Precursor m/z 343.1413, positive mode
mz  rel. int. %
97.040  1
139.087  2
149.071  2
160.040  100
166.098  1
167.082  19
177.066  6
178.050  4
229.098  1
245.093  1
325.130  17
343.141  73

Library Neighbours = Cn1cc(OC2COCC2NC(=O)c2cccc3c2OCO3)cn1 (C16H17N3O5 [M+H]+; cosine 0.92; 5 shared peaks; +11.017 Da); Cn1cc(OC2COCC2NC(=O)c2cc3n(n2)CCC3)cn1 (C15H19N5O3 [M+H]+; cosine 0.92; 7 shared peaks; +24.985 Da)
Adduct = [M+H]+
Neutral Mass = 342.1328
Formula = C17H18N4O4
Fragments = 325.130 C17H17N4O3+; 177.066 C9H9N2O2+; 167.082 C8H11N2O2+; 160.040 C9H6NO2+
Neutral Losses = H2O (water) to 325.130
Name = 2-methyl-N-[(3S,4S)-4-[(1-methyl-1H-pyrazol-4-yl)oxy]oxolan-3-yl]-1,3-benzoxazole-4-carboxamide
Smiles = Cc1nc2c(C(=O)NC3COCC3Oc3cnn(C)c3)cccc2o1
Instrument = Bruker timsTOF Pro 2
Collision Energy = 20 eV
Ccs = 172.6
